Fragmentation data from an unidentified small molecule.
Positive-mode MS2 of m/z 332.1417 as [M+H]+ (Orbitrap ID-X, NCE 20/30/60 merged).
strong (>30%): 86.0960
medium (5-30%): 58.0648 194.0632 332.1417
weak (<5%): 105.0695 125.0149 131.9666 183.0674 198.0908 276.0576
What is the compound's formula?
C17H21N3O2S
Please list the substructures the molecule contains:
amide, tertiary amine, furan, thiophene
Predicted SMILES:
CCN(CC)CC(=O)N1N=C(c2cccs2)CC1c1ccco1
